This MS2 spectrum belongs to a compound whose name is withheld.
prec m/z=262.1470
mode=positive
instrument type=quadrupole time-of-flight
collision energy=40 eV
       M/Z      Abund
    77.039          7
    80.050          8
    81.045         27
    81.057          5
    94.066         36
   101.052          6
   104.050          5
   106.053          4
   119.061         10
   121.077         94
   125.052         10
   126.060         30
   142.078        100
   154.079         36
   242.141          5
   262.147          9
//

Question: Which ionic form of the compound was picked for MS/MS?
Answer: [M+H]+
Question: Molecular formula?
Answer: C13H16FN5
Question: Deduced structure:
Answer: Cc1nc(C)c(F)c(N2CCCC2c2ccn[nH]2)n1
